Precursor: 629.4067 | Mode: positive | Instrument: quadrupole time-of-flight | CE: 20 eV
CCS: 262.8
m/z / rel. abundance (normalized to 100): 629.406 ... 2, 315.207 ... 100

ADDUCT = [2M+H]+
NEUTRAL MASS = 314.1994
FORMULA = C19H26N2O2
FRAGMENTS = 315.207 C19H27N2O2+
RDBE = 8
